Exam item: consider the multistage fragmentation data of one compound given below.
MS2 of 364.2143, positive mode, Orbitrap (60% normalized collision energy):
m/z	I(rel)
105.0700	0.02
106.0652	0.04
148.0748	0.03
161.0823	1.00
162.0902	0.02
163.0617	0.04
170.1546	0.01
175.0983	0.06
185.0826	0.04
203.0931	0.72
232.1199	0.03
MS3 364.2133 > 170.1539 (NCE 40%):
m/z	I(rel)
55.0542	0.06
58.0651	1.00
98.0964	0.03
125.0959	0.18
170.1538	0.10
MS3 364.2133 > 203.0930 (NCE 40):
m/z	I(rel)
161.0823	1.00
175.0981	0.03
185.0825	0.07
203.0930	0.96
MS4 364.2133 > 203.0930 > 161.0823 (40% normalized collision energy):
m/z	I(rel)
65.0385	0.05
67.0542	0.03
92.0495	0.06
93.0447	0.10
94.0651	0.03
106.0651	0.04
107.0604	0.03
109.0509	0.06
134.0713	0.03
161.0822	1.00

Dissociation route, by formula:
C21H26N5O+ -(C11H15N)-> C10H11N4O+ -(C2H2O)-> C8H9N4+
adduct	[M+H]+
formula	C21H25N5O
smiles	Cc1nc2ncnn2c(C)c1CCC(=O)N1CC(C)(C)C1c1ccccc1
